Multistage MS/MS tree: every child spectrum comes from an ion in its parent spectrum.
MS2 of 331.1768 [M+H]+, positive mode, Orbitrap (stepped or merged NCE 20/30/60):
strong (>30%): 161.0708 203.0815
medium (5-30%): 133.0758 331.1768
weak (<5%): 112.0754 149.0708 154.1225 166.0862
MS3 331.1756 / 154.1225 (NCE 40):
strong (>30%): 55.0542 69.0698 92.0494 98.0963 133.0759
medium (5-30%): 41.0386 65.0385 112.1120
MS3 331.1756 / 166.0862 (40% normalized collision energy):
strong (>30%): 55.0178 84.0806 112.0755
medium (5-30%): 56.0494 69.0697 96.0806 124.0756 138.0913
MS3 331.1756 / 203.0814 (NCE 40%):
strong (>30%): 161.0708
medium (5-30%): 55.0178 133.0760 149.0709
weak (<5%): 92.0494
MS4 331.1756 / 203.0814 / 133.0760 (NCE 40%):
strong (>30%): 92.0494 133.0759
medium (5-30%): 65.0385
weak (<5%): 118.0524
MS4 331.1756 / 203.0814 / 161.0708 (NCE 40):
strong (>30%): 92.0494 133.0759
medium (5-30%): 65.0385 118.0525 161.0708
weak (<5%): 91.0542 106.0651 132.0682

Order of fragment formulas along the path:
C17H23N4O3+, minus C8H11N3O gives C9H12NO2+
C17H23N4O3+, minus C6H12N2O gives C11H11N2O2+, minus C3H2O2 gives C8H9N2+
C17H23N4O3+, minus C6H12N2O gives C11H11N2O2+, minus C2H2O gives C9H9N2O+
FORMULA	C17H22N4O3
SMILES	Cn1c(=O)n(CCC(=O)N2CCCC(C(N)=O)C2)c2ccccc21
